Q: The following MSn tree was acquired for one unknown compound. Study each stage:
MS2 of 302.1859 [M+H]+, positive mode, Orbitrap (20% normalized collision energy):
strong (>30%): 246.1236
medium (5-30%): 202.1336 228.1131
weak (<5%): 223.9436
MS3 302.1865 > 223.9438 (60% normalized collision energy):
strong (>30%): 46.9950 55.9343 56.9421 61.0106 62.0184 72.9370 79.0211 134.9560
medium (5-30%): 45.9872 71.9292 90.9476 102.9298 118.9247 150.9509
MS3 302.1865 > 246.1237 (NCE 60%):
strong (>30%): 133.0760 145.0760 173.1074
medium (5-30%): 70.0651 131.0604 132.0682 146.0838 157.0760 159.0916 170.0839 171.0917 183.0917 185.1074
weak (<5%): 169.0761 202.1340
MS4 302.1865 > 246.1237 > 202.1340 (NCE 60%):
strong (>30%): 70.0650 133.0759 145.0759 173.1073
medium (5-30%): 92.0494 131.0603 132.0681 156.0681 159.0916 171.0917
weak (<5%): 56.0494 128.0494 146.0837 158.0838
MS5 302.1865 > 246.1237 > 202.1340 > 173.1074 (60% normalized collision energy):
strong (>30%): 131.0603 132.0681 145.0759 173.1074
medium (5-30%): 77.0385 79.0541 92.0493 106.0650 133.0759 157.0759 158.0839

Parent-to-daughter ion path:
C17H24N3O2+ -(C4H8)-> C13H16N3O2+ -(CO2)-> C12H16N3+ -(CH3N)-> C11H13N2+
1. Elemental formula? C17H23N3O2
2. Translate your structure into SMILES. Cn1c(C2CCN(C(=O)OC(C)(C)C)C2)nc2ccccc21
3. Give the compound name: tert-butyl 3-(1-methyl-1H-1,3-benzodiazol-2-yl)pyrrolidine-1-carboxylate
